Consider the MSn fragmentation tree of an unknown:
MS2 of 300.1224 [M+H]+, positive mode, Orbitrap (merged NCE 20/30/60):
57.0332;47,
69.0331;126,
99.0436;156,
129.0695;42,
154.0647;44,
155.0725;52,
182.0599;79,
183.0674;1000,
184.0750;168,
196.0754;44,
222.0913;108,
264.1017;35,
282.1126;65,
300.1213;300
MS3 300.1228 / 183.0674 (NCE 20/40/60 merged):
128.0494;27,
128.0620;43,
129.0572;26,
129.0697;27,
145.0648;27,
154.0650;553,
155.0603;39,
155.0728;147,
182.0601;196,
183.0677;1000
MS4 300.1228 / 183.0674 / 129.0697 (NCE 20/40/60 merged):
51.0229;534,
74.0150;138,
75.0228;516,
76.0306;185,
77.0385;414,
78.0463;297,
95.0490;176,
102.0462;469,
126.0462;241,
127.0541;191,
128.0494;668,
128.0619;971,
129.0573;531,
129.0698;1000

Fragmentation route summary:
C17H18NO4+, minus C5H9O3 gives C12H9NO+
- Formula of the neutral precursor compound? C17H17NO4
- Can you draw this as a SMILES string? OC1COCC(N2c3ccccc3Oc3ccccc32)C1O
